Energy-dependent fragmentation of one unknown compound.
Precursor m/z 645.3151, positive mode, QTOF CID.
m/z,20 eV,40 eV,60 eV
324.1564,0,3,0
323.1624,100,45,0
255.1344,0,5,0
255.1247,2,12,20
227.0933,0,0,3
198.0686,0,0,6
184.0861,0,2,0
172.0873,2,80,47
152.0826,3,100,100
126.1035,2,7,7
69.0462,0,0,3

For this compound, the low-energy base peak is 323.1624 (C17H19N6O+) and the high-energy base peak is 152.0826 (C7H10N3O+).
adduct: [2M+H]+
fragments: 323.1624 C17H19N6O+, 255.1247 C14H15N4O+, 172.0873 C10H10N3+, 152.0826 C7H10N3O+
formula: C17H18N6O
smiles: n1nc(NC(=O)NCCCn2ccnc2)ccc1-c1ccccc1
name: 3-[3-(1H-imidazol-1-yl)propyl]-1-(6-phenylpyridazin-3-yl)urea
